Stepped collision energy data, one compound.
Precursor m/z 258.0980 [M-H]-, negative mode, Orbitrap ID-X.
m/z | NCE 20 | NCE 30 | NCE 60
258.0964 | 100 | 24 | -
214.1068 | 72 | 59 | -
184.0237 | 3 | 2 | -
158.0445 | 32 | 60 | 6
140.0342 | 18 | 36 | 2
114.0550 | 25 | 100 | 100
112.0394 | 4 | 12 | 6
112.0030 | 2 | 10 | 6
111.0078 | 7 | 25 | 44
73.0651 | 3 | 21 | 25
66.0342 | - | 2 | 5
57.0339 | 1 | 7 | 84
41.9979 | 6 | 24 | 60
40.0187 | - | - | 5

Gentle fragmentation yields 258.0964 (C11H16NO6-) as the main ion, while stronger fragmentation makes 114.0550 (C5H8NO2-) the main ion.
1. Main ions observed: 214.1068 C10H16NO4-; 158.0445 C6H8NO4-; 140.0342 C6H6NO3-; 114.0550 C5H8NO2-; 112.0394 C5H6NO2-; 112.0030 C4H2NO3-; 111.0078 C5H3O3-; 73.0651 C4H9O-
2. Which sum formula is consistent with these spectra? C11H17NO6
3. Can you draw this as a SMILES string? CC(C)(C)OC(=O)N1CCC(C(=O)O)C1C(=O)O
